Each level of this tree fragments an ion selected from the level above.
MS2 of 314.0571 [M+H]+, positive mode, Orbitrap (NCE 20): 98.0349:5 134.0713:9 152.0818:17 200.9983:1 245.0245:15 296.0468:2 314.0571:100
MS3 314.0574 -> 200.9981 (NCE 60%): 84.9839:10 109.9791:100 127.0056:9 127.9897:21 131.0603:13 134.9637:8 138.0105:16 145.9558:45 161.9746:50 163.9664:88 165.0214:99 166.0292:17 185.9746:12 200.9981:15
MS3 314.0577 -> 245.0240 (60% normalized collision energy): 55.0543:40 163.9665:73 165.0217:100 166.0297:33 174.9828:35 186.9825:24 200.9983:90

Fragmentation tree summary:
C12H14Cl2N5O+ -(C4H7N3O)-> C8H7Cl2N2+
C12H14Cl2N5O+ -(C2H3N3)-> C10H11Cl2N2O+
{"formula": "C12H13Cl2N5O", "smiles": "Clc1cnc(NCC2CCC(c3ncn[nH]3)O2)c(Cl)c1"}
